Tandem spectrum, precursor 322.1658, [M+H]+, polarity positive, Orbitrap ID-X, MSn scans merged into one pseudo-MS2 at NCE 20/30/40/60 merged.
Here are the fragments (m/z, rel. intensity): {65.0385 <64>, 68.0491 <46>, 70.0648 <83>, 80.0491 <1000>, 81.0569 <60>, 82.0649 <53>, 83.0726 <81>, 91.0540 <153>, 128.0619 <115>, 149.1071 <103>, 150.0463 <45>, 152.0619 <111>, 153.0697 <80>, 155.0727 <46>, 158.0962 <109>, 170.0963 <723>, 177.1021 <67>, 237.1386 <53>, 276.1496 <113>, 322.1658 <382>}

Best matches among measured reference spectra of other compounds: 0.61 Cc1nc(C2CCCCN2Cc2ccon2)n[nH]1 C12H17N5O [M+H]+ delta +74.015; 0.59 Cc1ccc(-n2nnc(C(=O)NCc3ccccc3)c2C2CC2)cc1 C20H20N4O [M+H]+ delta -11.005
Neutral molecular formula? C18H19N5O
Precursor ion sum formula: C18H20N5O+
Which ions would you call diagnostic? 70.0648 = pyrrolinium (proline/pyrrolidine immonium)
Resolved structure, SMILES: O=C(Cn1cccc1)N1CCC(n2cc(-c3ccccc3)nn2)C1
